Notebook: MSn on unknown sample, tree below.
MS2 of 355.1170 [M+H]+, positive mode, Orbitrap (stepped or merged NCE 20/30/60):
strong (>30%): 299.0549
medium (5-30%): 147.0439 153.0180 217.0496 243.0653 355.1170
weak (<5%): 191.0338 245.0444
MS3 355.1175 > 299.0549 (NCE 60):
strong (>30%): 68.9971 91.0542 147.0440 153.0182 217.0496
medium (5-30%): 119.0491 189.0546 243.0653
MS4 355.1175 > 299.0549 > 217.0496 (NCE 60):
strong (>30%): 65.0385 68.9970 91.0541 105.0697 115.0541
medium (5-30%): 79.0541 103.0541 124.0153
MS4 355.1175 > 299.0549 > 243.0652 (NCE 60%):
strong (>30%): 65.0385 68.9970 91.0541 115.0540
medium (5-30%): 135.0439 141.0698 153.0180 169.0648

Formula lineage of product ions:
C20H19O6+ -(C4H8)-> C16H11O6+ -(C2O2)-> C14H11O4+
FORMULA: C20H18O6
SMILES: CC(C)=CCc1c(O)ccc(-c2coc3cc(O)cc(O)c3c2=O)c1O
NAME: Licoisoflavone A
MAIN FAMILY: Fabaceae
